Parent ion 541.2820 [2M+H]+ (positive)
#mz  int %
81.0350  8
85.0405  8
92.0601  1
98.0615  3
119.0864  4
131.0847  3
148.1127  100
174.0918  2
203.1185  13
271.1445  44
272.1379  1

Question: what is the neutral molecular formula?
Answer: C16H18N2O2
Question: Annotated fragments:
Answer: 271.1445 C16H19N2O2+, 203.1185 C12H15N2O+, 148.1127 C10H14N+
Question: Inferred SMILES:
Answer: O=C(NCc1ccco1)NCC1(c2ccccc2)CC1
Question: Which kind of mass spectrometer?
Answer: Bruker timsTOF Pro 2
Question: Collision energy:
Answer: 40 eV
Question: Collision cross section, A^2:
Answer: 231.6
